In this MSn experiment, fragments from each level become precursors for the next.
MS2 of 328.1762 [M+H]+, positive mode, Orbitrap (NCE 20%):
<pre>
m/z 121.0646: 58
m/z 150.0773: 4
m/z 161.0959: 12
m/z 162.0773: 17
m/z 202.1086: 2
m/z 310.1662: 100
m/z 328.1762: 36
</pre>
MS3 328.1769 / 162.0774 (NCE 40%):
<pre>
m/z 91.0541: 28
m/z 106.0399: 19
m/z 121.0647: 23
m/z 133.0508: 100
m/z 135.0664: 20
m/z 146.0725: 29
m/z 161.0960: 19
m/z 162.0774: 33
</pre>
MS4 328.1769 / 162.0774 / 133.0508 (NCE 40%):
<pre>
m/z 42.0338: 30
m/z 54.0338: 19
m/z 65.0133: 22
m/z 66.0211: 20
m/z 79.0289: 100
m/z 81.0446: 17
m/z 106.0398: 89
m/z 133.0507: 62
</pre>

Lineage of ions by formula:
C17H22N5O2+, minus C10H14O2 gives C7H8N5+, minus CH3N gives C6H5N4+
Formula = C17H21N5O2
Smiles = COc1ccc(CC(C)(O)CNc2ncnc3c2ncn3C)cc1
